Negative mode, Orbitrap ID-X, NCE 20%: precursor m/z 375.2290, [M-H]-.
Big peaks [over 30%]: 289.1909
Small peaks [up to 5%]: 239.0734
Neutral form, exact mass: 376.2362. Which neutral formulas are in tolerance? C21H32N2O4 (+0.2 ppm), C11H30F2N8O4 (+1.2 ppm), C22H33FN2S (+3.8 ppm), C24H31F3 (-4.0 ppm), C20H37ClO4 (-4.7 ppm); 18 CHNOPSFCl formulas within 5 ppm. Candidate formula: C21H32N2O4. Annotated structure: COC(=O)CCNC(=O)C(CC(C)C)NC(=O)c1ccc(C(C)(C)C)cc1.
